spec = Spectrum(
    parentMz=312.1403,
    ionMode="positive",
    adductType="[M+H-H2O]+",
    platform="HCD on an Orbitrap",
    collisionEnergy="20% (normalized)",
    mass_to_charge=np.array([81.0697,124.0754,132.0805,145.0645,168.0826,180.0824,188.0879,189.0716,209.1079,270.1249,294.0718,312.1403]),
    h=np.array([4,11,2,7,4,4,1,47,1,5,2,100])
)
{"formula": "C17H20BNO5", "smiles": "O=C(NC(Cc1coc2ccccc12)B(O)O)C1CC2CCC1O2"}
